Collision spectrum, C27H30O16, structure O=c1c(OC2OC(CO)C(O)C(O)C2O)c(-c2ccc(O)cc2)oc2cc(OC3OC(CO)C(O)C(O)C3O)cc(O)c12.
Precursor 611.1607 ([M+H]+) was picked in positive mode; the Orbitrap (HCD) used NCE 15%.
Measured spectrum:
+++ above 30% of base peak: 287.055 [C15H11O6+] / 449.108 [C21H21O11+]
+ below 5%: 85.028 [C4H5O2+] / 145.049 [C6H9O4+]
